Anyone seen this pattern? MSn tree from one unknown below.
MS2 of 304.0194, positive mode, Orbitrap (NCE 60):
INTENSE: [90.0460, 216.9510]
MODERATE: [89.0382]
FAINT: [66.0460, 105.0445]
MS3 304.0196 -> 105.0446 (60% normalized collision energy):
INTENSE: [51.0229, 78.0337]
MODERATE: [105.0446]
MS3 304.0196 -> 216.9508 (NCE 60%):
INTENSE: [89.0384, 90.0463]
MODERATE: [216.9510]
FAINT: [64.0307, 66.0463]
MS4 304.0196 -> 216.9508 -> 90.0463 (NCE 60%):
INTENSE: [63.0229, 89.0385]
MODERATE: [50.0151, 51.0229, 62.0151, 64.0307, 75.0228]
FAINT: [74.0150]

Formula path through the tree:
C11H15INO+ -(C4H9NO)-> C7H6I+ -(I)-> C7H6+
adduct	[M+H]+
formula	C11H14INO
smiles	N1(Cc2ccc(I)cc2)CCOCC1
name	4-(4-Iodobenzyl)morpholine
